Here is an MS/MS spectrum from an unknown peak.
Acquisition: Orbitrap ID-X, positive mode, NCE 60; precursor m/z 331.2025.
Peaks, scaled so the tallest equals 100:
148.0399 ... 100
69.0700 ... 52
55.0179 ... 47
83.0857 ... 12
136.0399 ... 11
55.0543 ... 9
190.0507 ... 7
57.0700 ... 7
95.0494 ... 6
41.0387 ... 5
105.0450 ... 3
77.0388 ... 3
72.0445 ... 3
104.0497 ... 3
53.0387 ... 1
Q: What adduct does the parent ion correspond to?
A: [M+H]+
Q: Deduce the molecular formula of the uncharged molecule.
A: C19H26N2O3
Q: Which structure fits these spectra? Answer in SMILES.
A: CC1CC(NC(=O)CCn2c(=O)oc3ccccc32)CC(C)(C)C1
